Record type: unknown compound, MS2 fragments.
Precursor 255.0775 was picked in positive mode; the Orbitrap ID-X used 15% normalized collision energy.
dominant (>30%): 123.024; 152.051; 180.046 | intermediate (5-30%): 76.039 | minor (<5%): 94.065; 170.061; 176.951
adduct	[M+H]+
formula	C11H11FN2O4
smiles	O=C(O)CNC(=O)CNC(=O)c1ccc(F)cc1
